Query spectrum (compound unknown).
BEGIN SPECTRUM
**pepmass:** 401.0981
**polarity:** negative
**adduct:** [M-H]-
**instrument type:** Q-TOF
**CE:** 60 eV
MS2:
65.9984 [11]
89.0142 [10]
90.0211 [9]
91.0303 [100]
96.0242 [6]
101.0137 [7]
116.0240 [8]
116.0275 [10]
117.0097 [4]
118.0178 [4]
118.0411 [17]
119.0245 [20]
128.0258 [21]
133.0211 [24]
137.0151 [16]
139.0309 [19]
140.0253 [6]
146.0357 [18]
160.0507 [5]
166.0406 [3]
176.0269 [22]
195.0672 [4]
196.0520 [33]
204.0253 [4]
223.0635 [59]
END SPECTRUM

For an [M-H]- ion, the uncharged species has mass 401.0981 + 1.0073 = 402.1054 Da.
Of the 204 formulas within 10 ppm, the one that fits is C18H13F3N6O2 (+0.4 ppm, RDBE 14).
The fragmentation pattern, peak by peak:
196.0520 C11H6N3O-, loss of C7H6F3N3O
146.0357 C7H4N3O-, loss of C11H8F3N3O
128.0258 C7H2N3-, loss of C11H10F3N3O2
119.0245 C6H3N2O-, loss of C12H9F3N4O
118.0411 C6H4N3-, loss of C12H8F3N3O2
116.0240 C6H2N3-, loss of C12H10F3N3O2
101.0137 C6HN2-, loss of C12H11F3N4O2
91.0303 C5H3N2-, loss of C13H9F3N4O2
89.0142 C5HN2-, loss of C13H11F3N4O2
Substructures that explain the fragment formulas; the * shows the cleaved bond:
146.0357 *c1nc(-c2cccnc2)no1
119.0245 *C(=O)c1ccc(C#N)[nH]1
91.0303 *c1ccc(C#N)[nH]1
89.0142 *c1ccc(C#N)[nH]1
Compound: N#Cc1ccc(C(=O)N2CCC(c3nc(-c4cccnc4)no3)(C(F)(F)F)C2)[nH]1; Formula: C18H13F3N6O2
